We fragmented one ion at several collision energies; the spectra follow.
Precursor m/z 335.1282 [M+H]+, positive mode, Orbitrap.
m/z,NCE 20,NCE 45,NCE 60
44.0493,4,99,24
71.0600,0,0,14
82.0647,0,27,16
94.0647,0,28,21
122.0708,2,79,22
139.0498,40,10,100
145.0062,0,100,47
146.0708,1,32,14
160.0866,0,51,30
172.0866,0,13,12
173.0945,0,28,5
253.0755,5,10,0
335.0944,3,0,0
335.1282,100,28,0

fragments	253.0755 C10H13N4O2S+, 173.0945 C10H11N3+, 172.0866 C10H10N3+, 160.0866 C9H10N3+, 146.0708 C8H8N3+, 145.0062 C4H5N2O2S+, 122.0708 C6H8N3+, 94.0647 C6H8N+
formula	C14H18N6O2S
smiles	Cn1cc(S(=O)(=O)N2CC3CN(c4cnccn4)CC3C2)cn1
